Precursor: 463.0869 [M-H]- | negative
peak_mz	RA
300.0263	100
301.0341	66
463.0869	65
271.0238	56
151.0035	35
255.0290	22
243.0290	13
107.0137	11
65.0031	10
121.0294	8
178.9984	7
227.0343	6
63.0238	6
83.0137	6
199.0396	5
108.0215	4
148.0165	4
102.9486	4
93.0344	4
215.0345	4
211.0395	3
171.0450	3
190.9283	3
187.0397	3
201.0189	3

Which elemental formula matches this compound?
C21H20O12
Assign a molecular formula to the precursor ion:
C21H19O12-
Diagnostic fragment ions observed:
151.0035 = flavonoid A-ring RDA ion (1,3A-)
Q: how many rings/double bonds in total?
12
Assign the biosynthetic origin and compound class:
Shikimates and Phenylpropanoids; Flavonoids; Flavonols
Can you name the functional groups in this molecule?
phenol; alcohol; glycoside; benzene ring
Report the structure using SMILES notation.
O=c1c(OC2OC(CO)C(O)C(O)C2O)c(-c2ccc(O)c(O)c2)oc2cc(O)cc(O)c12
Where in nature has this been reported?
Hypericum perforatum, Malus pumila, Malus domestica, Crataegus monogyna and 1006 more
Instrument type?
Orbitrap ID-X, MSn scans merged into one pseudo-MS2
Energy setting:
NCE 20/30/40/60 merged
